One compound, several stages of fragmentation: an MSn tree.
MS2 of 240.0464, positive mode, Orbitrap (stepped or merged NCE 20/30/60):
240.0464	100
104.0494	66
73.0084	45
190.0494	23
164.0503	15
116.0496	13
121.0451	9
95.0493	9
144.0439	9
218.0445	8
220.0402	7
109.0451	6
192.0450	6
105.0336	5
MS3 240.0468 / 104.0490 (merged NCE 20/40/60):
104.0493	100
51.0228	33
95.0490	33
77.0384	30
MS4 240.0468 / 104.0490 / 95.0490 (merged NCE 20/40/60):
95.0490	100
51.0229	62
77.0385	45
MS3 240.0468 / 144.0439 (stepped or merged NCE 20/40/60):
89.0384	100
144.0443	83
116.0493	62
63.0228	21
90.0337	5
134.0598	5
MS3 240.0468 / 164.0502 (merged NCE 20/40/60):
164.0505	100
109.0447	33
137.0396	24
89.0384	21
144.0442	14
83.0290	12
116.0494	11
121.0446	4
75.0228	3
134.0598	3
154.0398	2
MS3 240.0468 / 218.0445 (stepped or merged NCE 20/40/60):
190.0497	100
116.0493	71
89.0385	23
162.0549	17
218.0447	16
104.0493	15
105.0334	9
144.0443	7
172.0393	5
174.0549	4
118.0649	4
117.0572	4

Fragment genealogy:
C11H8F2NO3+, minus C2H2F2O2 gives C9H6NO+
How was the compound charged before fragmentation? [M+H]+
Neutral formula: C11H7F2NO3
Proposed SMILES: O=C(O)c1oc(-c2ccccc2)nc1C(F)F
